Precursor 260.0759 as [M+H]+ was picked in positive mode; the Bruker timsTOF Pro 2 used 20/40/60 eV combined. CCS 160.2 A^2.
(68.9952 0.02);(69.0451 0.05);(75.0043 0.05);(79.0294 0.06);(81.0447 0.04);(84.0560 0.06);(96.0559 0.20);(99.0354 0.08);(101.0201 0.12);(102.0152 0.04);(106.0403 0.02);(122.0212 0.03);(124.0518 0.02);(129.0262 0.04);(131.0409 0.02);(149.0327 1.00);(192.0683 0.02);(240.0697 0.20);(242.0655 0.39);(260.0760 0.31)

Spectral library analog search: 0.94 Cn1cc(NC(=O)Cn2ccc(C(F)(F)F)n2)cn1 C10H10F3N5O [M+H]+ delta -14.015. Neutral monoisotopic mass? 259.0681. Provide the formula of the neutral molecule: C9H8F3N5O. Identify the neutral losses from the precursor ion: H2O (water) to 242.0655, FH (hydrogen fluoride) to 240.0697. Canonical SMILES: O=C(Cn1ccc(C(F)(F)F)n1)Nc1cn[nH]c1.
